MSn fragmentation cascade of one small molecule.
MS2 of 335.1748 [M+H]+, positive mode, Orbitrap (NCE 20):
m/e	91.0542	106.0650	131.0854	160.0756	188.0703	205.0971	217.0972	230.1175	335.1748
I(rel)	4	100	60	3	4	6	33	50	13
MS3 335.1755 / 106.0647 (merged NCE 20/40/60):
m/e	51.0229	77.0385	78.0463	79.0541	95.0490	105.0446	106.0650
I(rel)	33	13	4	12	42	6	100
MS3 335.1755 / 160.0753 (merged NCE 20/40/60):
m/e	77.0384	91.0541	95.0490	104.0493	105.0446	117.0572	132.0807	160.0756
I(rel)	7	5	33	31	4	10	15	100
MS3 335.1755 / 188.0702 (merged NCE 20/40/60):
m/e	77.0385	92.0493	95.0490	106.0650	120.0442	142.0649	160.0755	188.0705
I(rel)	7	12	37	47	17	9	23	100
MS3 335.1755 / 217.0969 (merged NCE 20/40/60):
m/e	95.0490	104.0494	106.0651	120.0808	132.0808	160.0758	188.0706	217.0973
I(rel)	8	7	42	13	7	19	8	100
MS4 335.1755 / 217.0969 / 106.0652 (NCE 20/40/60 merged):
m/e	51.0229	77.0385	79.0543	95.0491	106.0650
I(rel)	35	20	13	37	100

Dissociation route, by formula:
C21H23N2O2+, minus C14H15NO2 gives C7H8N+
C21H23N2O2+, minus C11H13NO gives C10H10NO+
C21H23N2O2+, minus C10H13N gives C11H10NO2+
C21H23N2O2+, minus C9H10 gives C12H13N2O2+, minus C5H5NO2 gives C7H8N+
formula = C21H22N2O2
smiles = O=C(NCC1CC1c1ccccc1)C1CC(=O)N(c2ccccc2)C1
